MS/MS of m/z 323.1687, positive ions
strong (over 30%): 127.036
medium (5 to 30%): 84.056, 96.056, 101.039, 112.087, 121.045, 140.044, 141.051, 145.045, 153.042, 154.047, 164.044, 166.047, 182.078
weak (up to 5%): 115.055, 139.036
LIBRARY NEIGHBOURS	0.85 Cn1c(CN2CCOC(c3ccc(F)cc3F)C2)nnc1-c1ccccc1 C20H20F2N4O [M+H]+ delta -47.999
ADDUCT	[M+H]+
FORMULA	C16H20F2N4O
FRAGMENTS	154.047 C8H6F2N+, 127.036 C7H5F2+, 121.045 C8H6F+, 101.039 C8H5+, 84.056 C3H6N3+
GROUPS	tertiary amine, benzene ring, morpholine, aryl fluoride
SMILES	CCn1nnc(C)c1CN1CCOC(c2ccc(F)cc2F)C1
INSTRUMENT	Bruker timsTOF Pro 2
COLLISION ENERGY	60 eV
CCS	174.7
